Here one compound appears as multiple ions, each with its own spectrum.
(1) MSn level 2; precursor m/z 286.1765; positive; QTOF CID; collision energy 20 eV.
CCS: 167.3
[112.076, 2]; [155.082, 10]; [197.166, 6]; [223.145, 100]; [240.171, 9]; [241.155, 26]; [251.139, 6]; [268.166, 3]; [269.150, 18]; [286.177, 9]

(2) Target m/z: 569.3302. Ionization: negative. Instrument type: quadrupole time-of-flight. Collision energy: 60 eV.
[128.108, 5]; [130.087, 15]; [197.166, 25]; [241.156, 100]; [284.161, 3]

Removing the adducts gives 285.1692 from 286.1765 as [M+H]+, 285.1687 from 569.3302 as [2M-H]-.
FORMULA	C13H23N3O4
FRAGMENTS	from the [M+H]+ precursor, 269.150 C13H21N2O4+; 241.155 C12H21N2O3+; 240.171 C12H22N3O2+; 223.145 C12H19N2O2+; 155.082 C7H11N2O2+
NAME	(2S,3S)-2-[(1-carbamoylpiperidin-3-yl)formamido]-3-methylpentanoic acid
SMILES	NC(=O)N1CCCC(C(=O)NC(C(=O)O)C(C)CC)C1
